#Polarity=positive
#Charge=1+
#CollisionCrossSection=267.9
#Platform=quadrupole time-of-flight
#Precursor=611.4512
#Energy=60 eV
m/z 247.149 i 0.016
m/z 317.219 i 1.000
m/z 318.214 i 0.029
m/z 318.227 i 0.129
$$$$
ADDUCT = [2M+Na]+
FORMULA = C17H30N2O2
PRECURSOR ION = C34H60N4NaO4+
